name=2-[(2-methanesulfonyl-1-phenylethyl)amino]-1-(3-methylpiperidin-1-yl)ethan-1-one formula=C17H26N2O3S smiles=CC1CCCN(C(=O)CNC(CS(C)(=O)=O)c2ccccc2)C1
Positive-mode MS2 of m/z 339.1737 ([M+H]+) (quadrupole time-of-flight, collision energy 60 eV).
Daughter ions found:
MAJOR (over 30%): [104.0628]
MODERATE (5 to 30%): [77.0390 78.0467 91.0550 100.1129 103.0549]
MINOR (up to 5%): [78.9850]
Ion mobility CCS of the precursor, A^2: 182.9
